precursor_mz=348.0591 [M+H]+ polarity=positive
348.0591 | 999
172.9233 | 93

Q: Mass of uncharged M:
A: 347.0521
Q: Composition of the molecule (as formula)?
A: C17H18BrNO2
Q: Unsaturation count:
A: 9
Q: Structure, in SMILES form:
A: O=C(c1ccc(Br)o1)N1CCC(Cc2ccccc2)CC1
Q: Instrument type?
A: Orbitrap ID-X
Q: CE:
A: 20% (normalized)
